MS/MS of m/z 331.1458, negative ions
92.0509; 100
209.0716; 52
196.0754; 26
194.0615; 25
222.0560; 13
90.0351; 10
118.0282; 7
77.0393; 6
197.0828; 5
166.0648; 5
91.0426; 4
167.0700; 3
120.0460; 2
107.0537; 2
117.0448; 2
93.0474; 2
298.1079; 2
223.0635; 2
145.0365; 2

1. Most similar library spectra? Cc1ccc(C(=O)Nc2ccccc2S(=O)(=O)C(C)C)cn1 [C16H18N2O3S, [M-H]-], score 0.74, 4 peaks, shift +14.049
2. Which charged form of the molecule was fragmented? [M-H]-
3. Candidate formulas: C16H23F3N2S (-1.0 ppm), C18H21FN2O3 (-1.6 ppm), C21H20N2O2 (+1.8 ppm); 51 CHNOPSFCl formulas within 10 ppm
4. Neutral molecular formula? C21H20N2O2
5. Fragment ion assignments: 222.0560 C14H8NO2-, 209.0716 C13H9N2O-, 196.0754 C13H10NO-, 194.0615 C13H8NO-, 118.0282 C7H4NO-, 92.0509 C6H6N-, 90.0351 C6H4N-, 77.0393 C6H5-
6. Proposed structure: O=C(Nc1ccccc1)c1ccccc1NCc1cccc(OC)c1
7. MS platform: Bruker timsTOF Pro 2
8. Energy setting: 60 eV
9. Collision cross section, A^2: 179.8
